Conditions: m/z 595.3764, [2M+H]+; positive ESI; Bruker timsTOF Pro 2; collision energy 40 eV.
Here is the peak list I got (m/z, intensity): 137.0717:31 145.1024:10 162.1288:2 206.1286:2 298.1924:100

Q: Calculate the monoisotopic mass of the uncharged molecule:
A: 297.1841
Q: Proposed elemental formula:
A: C18H23N3O
Q: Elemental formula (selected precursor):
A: C36H47N6O2+
Q: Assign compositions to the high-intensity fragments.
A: 298.1924 C18H24N3O+, 145.1024 C11H13+, 137.0717 C7H9N2O+
Q: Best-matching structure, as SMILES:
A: CC(C)c1[nH]ncc1C(=O)NCC1CCCc2ccccc21
Q: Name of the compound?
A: 5-(propan-2-yl)-N-[(1,2,3,4-tetrahydronaphthalen-1-yl)methyl]-1H-pyrazole-4-carboxamide
